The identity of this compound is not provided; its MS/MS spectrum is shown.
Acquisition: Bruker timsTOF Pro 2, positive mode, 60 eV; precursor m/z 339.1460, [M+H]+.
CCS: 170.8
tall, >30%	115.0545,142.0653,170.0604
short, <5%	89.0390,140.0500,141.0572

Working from [M+H]+: M = 339.1460 - 1.0073 = 338.1387 Da.
Candidates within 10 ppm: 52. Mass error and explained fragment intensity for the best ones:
C11H18N10OS +0.4 ppm, 100%
C15H19FN4O4 -0.9 ppm, 100%
C18H18N4O3 +2.5 ppm, 100%
C16H15FN8 -4.9 ppm, 100%
C18H18F4N2 -5.6 ppm, 100%
Coverage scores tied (C18H18N4O3, C16H15FN8); formula set to C18H18N4O3 (+2.5 ppm, RDBE 12).
Working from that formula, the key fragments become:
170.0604 C11H8NO+, loss of C7H11N3O2
142.0653 C10H8N+, loss of C8H11N3O3
141.0572 C10H7N+, loss of C8H12N3O3
140.0500 C10H6N+, loss of C8H13N3O3
Structure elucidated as Cc1ccc2cccc(C(=O)N3CCOC(c4nnc(C)o4)C3)c2n1; its formula is C18H18N4O3.
